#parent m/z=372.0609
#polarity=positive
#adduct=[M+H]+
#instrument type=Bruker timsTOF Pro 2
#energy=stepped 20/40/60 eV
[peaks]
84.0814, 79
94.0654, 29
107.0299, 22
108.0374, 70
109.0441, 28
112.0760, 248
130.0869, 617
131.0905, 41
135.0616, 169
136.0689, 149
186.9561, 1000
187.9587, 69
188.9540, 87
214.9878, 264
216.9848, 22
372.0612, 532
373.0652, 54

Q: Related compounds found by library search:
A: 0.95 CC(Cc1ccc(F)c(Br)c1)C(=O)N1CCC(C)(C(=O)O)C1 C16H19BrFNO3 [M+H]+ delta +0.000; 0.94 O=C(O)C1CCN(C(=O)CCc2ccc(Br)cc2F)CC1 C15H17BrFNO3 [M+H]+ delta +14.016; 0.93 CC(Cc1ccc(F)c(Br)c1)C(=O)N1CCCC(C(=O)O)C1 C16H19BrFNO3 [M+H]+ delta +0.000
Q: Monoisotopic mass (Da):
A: 371.0532
Q: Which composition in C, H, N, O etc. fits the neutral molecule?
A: C16H19BrFNO3
Q: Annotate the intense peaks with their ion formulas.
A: 214.9878 C9H9BrF+; 186.9561 C7H5BrF+; 136.0689 C9H9F+; 135.0616 C9H8F+; 130.0869 C6H12NO2+; 112.0760 C6H10NO+; 108.0374 C7H5F+; 84.0814 C5H10N+
Q: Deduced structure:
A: CC(Cc1ccc(F)c(Br)c1)C(=O)N1CCC(C(=O)O)CC1
